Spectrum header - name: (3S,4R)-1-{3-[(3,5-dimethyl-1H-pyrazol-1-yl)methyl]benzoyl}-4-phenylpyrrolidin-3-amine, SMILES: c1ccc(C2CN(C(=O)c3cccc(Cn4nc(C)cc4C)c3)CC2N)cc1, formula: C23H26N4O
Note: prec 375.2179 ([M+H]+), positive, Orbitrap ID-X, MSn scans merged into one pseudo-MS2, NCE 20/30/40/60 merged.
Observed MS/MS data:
mz  Abund  Ion
63.023  8
65.039  59
79.054  13  C6H7+
89.038  41  C7H5+
91.054  100  C7H7+
95.049  18
107.049  10  C7H7O+
109.076  21  C6H9N2+
115.054  9  C9H7+
119.049  60  C8H7O+
135.044  91
143.073  7  C10H9N+
144.081  33  C10H10N+
146.060  12  C9H8NO+
170.084  10  C11H10N2+
185.107  29  C12H13N2+
213.102  79  C13H13N2O+
279.149  15  C18H19N2O+
375.218  70  C23H27N4O+
